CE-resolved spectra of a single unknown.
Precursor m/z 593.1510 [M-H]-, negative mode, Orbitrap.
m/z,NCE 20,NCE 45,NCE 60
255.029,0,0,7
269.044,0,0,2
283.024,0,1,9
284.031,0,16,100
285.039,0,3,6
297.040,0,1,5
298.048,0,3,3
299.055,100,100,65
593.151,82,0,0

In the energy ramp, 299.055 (C16H11O6-) starts as the base peak and 284.031 (C15H8O6-) ends as it.
MS2 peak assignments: 299.055 C16H11O6-, 284.031 C15H8O6-
Composition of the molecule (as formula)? C27H30O15
To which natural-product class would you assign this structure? Shikimates and Phenylpropanoids / Flavonoids / Flavones
Identify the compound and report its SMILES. C1(OC2C(Oc3cc(O)c4c(=O)cc(-c5ccc(O)c(OC)c5)oc4c3)OC(CO)C(O)C2O)OCC(O)(CO)C1O
Compound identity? 3'-Methoxyapiin
